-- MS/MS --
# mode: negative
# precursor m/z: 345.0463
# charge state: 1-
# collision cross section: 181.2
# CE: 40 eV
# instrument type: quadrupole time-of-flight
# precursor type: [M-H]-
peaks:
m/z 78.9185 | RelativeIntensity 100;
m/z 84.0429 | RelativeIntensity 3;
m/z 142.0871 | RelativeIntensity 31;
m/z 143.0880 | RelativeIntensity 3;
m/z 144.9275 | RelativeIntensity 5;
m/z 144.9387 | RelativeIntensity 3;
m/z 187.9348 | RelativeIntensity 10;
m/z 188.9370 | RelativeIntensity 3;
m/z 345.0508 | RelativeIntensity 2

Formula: C13H19BrN2O4
Precursor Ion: C13H18BrN2O4-
Fragments: 187.9348 C5H3BrNO2-; 144.9275 C4H2BrO-; 142.0871 C7H12NO2-; 78.9185 Br-
Diagnostic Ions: 78.9185 = bromide
Smiles: CC1COCC(CO)(CNC(=O)c2coc(Br)c2)N1C
